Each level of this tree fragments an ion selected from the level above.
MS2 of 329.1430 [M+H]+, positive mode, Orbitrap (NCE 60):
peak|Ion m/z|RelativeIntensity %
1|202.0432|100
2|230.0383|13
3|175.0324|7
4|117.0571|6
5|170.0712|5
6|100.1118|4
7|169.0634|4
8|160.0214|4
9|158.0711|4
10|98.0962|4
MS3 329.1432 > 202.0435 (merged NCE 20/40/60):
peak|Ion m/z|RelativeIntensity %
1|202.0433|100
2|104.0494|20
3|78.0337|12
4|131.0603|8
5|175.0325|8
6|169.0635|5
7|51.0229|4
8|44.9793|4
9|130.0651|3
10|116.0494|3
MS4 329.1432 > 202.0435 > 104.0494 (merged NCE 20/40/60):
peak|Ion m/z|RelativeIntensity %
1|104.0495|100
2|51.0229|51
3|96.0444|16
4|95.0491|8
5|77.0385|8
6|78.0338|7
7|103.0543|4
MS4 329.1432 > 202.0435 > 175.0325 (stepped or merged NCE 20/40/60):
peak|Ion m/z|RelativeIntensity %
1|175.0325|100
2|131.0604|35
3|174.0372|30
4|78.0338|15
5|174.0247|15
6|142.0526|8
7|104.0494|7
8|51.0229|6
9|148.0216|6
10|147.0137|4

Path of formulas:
C17H21N4OS+ -(C7H13NO)-> C10H8N3S+ -(C3H2N2S)-> C7H6N+
C17H21N4OS+ -(C7H13NO)-> C10H8N3S+ -(CHN)-> C9H7N2S+
Question: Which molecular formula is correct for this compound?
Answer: C17H20N4OS
Question: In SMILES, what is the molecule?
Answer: CC1CCN(C(=O)CSc2ccc(-c3cccnc3)nn2)CC1
